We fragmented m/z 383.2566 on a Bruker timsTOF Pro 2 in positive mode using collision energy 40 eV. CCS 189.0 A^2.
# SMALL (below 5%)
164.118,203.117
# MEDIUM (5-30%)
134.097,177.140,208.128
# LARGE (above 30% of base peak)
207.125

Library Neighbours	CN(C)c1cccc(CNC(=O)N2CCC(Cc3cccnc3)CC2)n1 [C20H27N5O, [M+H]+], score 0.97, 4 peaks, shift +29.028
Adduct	[M+H]+
Formula	C21H30N6O
Name	4-methyl-2-phenyl-N-(2-{5H,6H,7H,8H,9H-[1,2,4]triazolo[4,3-a]azepin-3-yl}ethyl)piperazine-1-carboxamide
Smiles	CN1CCN(C(=O)NCCc2nnc3n2CCCCC3)C(c2ccccc2)C1
